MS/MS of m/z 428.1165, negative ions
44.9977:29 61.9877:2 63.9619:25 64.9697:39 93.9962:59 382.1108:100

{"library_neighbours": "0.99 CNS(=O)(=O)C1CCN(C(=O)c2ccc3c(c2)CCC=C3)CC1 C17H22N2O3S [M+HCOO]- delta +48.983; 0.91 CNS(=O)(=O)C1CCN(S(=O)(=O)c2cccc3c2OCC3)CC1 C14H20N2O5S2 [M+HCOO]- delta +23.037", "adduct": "[M+HCOO]-", "candidate_formulas": "C16H22ClN5O2S (+0.1 ppm), C8H24Cl2FN9OS (-0.7 ppm), C15H24Cl2FN3O3 (+1.1 ppm), C13H20ClF6N3O (-4.2 ppm); 63 CHNOPSFCl formulas within 5 ppm", "formula": "C16H22ClN5O2S", "fragments": "382.1108 C16H21ClN5O2S-, 93.9962 CH4NO2S-, 64.9697 HO2S-", "smiles": "C1CC(S(=O)(=O)NC)CCN1Cc1nnc(-c2ccc(Cl)cc2)n1C", "instrument": "Orbitrap ID-X", "collision_energy": "merged NCE 15/20/60"}
